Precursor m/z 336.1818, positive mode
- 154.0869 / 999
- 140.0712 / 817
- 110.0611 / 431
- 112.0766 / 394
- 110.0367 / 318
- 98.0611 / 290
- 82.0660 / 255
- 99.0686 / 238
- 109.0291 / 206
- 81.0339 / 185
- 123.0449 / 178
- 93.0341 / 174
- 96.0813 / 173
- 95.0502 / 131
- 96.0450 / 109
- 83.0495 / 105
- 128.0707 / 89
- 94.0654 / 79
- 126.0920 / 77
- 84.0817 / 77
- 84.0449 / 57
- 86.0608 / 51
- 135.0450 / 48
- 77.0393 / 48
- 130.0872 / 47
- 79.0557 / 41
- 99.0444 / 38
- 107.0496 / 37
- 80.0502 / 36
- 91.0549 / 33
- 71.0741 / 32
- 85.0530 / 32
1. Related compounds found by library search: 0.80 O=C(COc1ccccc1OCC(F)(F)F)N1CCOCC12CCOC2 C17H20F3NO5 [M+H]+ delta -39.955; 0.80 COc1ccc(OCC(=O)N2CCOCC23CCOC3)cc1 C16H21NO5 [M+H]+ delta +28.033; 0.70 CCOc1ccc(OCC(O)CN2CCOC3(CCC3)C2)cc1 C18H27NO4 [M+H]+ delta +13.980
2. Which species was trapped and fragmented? [M+H]+
3. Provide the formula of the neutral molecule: C18H25NO5
4. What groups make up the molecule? amide, benzene ring, morpholine
5. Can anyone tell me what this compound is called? 1-{2,9-dioxa-6-azaspiro[4.5]decan-6-yl}-2-(4-propoxyphenoxy)ethan-1-one
6. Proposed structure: CCCOc1ccc(OCC(=O)N2CCOCC23CCOC3)cc1
7. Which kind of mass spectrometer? Bruker timsTOF Pro 2
8. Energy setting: 60 eV
9. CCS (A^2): 182.3
